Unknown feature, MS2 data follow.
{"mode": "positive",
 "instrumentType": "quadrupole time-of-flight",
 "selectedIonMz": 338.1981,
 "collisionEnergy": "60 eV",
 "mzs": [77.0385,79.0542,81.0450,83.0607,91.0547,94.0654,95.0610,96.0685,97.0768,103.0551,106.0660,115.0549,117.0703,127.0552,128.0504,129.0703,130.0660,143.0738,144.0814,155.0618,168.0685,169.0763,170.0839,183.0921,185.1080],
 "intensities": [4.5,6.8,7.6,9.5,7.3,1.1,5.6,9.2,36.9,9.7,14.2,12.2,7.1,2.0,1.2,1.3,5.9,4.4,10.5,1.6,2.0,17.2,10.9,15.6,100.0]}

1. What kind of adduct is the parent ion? [M+H]+
2. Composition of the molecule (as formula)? C19H23N5O
3. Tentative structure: Cn1ccnc1CC(NC(=O)NCCn1cccc1)c1ccccc1
